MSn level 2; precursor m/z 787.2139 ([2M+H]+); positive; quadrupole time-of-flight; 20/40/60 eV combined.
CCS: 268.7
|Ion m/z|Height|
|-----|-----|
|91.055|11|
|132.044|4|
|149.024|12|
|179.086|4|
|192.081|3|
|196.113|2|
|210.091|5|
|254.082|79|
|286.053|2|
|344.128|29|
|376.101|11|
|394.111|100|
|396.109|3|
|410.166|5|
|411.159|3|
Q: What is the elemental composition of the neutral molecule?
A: C22H19NO4S
Q: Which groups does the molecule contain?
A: carboxylic acid; amide; benzene ring
Q: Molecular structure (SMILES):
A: O=C(O)c1cccc(C(=O)Nc2cccc(CS(=O)Cc3ccccc3)c2)c1
